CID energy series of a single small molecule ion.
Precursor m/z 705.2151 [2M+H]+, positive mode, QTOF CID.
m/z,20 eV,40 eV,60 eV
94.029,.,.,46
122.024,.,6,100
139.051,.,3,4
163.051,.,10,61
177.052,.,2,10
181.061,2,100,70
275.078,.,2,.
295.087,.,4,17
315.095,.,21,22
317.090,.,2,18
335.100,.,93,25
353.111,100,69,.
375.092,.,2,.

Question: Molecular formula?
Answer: C17H15F3N2O3
Question: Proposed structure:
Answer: O=C(c1cccc(=O)[nH]1)N1CC(O)CC1c1cccc(C(F)(F)F)c1
